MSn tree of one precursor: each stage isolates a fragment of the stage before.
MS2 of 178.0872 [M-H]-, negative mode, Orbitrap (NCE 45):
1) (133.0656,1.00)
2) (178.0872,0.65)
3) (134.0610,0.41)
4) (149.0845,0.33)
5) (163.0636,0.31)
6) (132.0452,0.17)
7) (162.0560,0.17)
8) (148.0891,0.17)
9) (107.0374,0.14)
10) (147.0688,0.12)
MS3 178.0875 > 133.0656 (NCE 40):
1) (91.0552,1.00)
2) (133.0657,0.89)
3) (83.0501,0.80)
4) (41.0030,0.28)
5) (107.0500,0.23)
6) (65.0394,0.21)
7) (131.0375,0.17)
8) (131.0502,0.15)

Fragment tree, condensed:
C10H12NO2- -(CH3NO)-> C9H9O-
Neutral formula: C10H13NO2
Canonical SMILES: Cc1cc(O)c(C(C)C)cc1N=O
What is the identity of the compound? 2-Isopropyl-5-methyl-4-nitrosophenol
